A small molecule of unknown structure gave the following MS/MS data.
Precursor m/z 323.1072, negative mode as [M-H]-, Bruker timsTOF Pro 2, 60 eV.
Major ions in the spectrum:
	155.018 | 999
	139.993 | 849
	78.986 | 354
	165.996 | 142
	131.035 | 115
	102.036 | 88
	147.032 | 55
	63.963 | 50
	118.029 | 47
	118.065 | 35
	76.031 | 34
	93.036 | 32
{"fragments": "165.996 C7H4NO2S-; 155.018 C7H7O2S-; 139.993 C6H4O2S-; 102.036 C7H4N-; 78.986 CH3O2S-", "formula": "C15H20N2O4S", "groups": "urea, benzene ring, morpholine", "smiles": "CS(=O)(=O)c1ccc(CNC(=O)N2CC3CCC(C2)O3)cc1"}
